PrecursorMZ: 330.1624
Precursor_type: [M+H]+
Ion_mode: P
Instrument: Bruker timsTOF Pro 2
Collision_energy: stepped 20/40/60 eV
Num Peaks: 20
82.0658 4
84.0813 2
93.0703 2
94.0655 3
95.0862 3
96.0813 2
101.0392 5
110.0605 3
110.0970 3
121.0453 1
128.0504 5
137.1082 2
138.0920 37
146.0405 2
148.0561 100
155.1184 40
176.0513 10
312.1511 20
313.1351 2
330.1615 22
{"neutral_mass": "329.1540", "formula": "C18H20FN3O2", "fragments": "312.1511 C18H19FN3O+; 176.0513 C10H7FNO+; 155.1184 C8H15N2O+; 148.0561 C9H7FN+; 82.0658 C5H8N+", "neutral_losses": "H2O (water) to 312.1511", "smiles": "O=C(Cc1c[nH]c2cc(F)ccc12)NC1CCC(=O)NC12CCC2"}
